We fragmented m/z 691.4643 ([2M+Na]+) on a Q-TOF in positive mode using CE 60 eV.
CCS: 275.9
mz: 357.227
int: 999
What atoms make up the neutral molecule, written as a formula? C18H30N4O2. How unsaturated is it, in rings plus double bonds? 6.
